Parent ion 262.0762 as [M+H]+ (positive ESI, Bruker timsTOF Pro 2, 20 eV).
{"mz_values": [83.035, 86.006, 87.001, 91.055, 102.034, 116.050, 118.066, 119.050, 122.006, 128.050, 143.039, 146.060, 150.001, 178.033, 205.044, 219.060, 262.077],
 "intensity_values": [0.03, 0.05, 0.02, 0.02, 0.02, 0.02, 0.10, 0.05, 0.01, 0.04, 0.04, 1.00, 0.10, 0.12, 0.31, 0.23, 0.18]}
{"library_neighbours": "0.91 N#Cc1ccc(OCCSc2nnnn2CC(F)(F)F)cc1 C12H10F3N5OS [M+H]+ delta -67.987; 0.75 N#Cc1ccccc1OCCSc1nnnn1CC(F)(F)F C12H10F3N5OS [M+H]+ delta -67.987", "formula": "C11H11N5OS", "precursor_ion": "C11H12N5OS+", "fragments": "178.033 C9H8NOS+; 146.060 C9H8NO+; 118.066 C8H8N+", "rdbe": "9", "smiles": "Cn1nnnc1SCCOc1ccc(C#N)cc1"}
